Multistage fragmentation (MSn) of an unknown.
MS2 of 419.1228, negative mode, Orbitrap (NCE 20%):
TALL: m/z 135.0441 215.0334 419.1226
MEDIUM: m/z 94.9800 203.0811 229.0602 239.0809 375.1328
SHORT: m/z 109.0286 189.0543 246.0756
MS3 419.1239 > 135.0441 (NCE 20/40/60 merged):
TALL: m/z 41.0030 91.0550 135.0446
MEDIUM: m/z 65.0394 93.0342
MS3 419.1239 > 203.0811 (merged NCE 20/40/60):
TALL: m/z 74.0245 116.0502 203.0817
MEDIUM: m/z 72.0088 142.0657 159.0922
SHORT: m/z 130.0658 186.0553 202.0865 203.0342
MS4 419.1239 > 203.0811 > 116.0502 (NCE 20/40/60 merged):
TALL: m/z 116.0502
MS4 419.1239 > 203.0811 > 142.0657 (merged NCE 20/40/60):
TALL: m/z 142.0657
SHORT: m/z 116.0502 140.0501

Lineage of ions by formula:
C23H19N2O6- -(C15H12N2O4)-> C8H7O2-
C23H19N2O6- -(C12H8O4)-> C11H11N2O2- -(C3H5NO2)-> C8H6N-
C23H19N2O6- -(C12H8O4)-> C11H11N2O2- -(CH3NO2)-> C10H8N-
adduct	[M-H]-
formula	C23H20N2O6
smiles	Cc1c(CC(=O)NC(Cc2c[nH]c3ccccc23)C(=O)O)c(=O)oc2cc(O)ccc12
name	EiM07-20340
